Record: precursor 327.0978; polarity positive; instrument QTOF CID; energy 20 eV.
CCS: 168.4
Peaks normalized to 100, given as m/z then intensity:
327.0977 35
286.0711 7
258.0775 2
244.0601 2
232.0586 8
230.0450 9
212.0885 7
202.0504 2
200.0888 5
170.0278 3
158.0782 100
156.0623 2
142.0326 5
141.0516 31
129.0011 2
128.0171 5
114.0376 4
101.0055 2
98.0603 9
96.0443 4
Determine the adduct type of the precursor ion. [M+H]+. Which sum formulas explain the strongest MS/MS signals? 230.0450 C10H10F2NOS+, 200.0888 C10H12F2NO+, 158.0782 C8H10F2N+, 141.0516 C8H7F2+, 98.0603 C5H8NO+. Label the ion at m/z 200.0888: C10H12F2NO+. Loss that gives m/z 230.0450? C5H7NO. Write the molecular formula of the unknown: C15H16F2N2O2S. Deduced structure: Cc1cc(CSCC(=O)NCCc2c(F)cccc2F)on1.
